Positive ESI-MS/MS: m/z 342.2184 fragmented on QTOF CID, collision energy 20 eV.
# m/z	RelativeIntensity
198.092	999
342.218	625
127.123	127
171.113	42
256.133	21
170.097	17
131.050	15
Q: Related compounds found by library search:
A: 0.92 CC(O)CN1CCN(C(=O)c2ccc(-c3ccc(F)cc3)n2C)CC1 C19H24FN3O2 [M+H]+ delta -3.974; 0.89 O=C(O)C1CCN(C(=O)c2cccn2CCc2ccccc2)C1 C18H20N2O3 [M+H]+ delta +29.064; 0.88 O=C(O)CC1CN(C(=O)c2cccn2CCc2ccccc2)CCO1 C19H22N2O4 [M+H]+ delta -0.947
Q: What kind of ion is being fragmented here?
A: [M+H]+
Q: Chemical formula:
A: C20H27N3O2
Q: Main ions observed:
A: 198.092 C13H12NO+; 171.113 C8H15N2O2+; 127.123 C7H15N2+
Q: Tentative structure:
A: CC(O)CN1CCN(C(=O)c2cccn2CCc2ccccc2)CC1
